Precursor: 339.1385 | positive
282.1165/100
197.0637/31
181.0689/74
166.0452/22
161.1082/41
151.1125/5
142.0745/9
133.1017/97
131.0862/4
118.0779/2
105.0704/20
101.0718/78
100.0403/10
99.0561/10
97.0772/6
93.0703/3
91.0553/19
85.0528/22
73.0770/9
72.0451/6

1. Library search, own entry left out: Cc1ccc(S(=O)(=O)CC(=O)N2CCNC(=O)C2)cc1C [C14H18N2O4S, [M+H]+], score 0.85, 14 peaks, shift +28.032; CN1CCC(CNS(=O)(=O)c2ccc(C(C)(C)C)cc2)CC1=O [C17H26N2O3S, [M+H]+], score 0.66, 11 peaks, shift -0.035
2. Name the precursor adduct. [M+H]+
3. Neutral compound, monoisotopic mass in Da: 338.1300
4. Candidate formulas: C13H23FN2O5S (+0.2 ppm), C18H24Cl2N2 (-1.3 ppm), C16H22N2O4S (+3.5 ppm), C9H17ClF2N10 (+5.3 ppm); 65 CHNOPSFCl formulas within 10 ppm
5. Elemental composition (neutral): C16H22N2O4S
6. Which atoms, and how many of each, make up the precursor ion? C16H23N2O4S+
7. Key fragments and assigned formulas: 282.1165 C14H20NO3S+; 133.1017 C10H13+; 101.0718 C4H9N2O+
8. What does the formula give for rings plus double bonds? 7
9. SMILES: CC(C)(C)c1ccc(S(=O)(=O)CC(=O)N2CCNC(=O)C2)cc1
10. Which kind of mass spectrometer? Bruker timsTOF Pro 2
11. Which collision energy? 40 eV
12. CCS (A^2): 183.5
